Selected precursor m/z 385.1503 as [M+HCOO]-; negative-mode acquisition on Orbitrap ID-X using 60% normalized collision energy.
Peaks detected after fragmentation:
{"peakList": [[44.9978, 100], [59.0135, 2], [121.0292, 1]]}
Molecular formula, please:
C17H24O7
Natural-product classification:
Terpenoids > Sesquiterpenoids > Trichothecane sesquiterpenoids
Any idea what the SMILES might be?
CC(=O)OC1C(O)C2OC3C=C(C)C(O)CC3(CO)C1(C)C21CO1
Annotated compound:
HNK31T59RQ
Reported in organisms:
Gibberella tricincta, Fusarium sporotrichioides
